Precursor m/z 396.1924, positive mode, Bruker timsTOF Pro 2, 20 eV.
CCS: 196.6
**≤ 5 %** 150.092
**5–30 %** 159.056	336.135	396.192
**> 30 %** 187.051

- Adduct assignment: [M+H]+
- State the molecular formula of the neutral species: C22H25N3O4
- Peak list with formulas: 336.135 C19H18N3O3+; 187.051 C10H7N2O2+; 159.056 C9H7N2O+; 150.092 C9H12NO+
- Moieties: amide; methoxy; benzene ring; pyrimidine
- In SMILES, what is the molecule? C(NC(=O)Cn1cnc2ccccc2c1=O)C(OC(C)C)c1ccccc1OC
